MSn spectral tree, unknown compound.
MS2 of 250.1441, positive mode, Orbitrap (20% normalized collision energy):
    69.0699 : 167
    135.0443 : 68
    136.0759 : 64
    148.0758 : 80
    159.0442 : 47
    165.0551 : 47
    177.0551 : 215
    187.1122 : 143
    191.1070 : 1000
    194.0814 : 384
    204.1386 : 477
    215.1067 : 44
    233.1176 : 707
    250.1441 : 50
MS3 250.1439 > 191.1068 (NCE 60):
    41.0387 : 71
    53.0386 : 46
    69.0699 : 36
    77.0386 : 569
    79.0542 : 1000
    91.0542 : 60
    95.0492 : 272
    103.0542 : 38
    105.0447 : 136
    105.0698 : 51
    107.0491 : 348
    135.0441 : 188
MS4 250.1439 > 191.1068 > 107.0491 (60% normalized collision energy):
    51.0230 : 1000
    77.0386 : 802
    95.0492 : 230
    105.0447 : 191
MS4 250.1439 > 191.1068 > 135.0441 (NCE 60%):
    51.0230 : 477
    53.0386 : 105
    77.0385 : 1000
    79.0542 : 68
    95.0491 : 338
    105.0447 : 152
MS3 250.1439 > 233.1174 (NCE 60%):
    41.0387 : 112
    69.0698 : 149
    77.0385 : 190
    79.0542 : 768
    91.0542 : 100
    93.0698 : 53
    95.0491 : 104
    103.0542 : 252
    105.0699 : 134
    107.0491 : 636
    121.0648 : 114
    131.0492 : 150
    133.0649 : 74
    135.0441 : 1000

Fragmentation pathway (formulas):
C14H20NO3+ -(C2H5NO)-> C12H15O2+ -(C5H8O)-> C7H7O+
C14H20NO3+ -(C2H5NO)-> C12H15O2+ -(C4H8)-> C8H7O2+
C14H20NO3+ -(H3N)-> C14H17O3+
Adduct	[M+H]+
Formula	C14H19NO3
Class	Organic acids and derivatives > Carboxylic acids and derivatives > Amino acids, peptides, and analogues
Smiles	CC(C)=CCc1cc(CC(N)C(=O)O)ccc1O
Name	3-dimethylallyl-l-tyrosine
